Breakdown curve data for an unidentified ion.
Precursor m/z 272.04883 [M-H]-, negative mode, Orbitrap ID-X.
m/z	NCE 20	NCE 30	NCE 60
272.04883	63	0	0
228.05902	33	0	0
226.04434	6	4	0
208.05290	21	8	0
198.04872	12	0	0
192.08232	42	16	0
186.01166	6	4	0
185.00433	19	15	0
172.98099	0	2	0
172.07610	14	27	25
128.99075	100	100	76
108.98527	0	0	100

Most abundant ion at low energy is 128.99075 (C6H3ClF-); at high energy it is 108.98527 (C6H2Cl-).
{"formula": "C12H13ClFNO3", "smiles": "CCC(C(=O)O)N(C)C(=O)c1ccc(Cl)c(F)c1"}
